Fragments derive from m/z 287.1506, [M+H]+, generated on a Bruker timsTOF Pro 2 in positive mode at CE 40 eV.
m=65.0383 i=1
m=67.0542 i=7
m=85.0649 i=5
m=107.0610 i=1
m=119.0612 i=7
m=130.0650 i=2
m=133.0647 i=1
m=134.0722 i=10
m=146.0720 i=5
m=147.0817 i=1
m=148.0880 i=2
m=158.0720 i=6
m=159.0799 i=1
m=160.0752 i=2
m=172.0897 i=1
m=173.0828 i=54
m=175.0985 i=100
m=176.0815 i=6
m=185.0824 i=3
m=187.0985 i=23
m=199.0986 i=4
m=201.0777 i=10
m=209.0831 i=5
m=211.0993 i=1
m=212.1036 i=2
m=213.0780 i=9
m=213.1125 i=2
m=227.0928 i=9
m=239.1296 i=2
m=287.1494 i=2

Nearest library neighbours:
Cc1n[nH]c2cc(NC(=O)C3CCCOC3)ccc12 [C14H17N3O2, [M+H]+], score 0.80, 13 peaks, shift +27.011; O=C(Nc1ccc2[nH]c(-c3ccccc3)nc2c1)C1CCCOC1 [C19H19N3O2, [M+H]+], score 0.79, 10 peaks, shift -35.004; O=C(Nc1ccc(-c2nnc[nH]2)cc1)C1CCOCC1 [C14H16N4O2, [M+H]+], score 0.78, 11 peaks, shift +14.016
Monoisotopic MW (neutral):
286.1430
Suggest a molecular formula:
C15H18N4O2
Peak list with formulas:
227.0928 C12H11N4O+, 201.0777 C10H9N4O+, 187.0985 C10H11N4+, 175.0985 C9H11N4+, 173.0828 C9H9N4+
Functional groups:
amide, benzene ring
What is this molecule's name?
N-[4-(1-methyl-1H-1,2,4-triazol-3-yl)phenyl]oxane-3-carboxamide
Which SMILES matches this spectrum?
Cn1cnc(-c2ccc(NC(=O)C3CCCOC3)cc2)n1
